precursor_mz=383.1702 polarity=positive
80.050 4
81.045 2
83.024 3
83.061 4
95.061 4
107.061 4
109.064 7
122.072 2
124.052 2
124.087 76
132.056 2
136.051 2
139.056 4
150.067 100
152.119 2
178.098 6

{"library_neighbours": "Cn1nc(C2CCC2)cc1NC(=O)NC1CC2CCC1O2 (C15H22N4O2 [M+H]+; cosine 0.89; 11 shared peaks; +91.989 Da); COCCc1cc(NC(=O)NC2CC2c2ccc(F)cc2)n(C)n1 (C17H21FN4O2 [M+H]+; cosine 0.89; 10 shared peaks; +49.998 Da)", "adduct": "[M+H]+", "formula": "C18H21F3N4O2", "precursor_ion": "C18H22F3N4O2+", "fragments": "150.067 C7H8N3O+, 124.087 C6H10N3+, 109.064 C7H9O+", "groups": "methoxy, urea, benzene ring, pyrazole, aryl fluoride", "smiles": "COc1ccc(C(NC(=O)Nc2cc(C3CCC3)nn2C)C(F)F)cc1F", "instrument": "Bruker timsTOF Pro 2", "collision_energy": "60 eV", "ccs": "195.9"}
